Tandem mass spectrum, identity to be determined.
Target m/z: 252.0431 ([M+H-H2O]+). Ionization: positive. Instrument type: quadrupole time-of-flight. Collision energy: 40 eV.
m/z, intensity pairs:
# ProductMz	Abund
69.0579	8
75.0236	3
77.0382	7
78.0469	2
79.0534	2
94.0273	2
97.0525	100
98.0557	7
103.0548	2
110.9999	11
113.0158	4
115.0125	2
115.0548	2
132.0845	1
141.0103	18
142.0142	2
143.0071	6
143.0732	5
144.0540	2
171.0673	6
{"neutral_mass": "269.0455", "diagnostic_ions": "77.0382 = phenyl", "formula": "C12H12ClNO4", "groups": "carboxylic acid; amide; benzene ring; aryl chloride", "smiles": "C(=O)(COc1ccccc1Cl)NC1(C(=O)O)CC1", "name": "1-[2-(2-chlorophenoxy)acetamido]cyclopropane-1-carboxylic acid"}
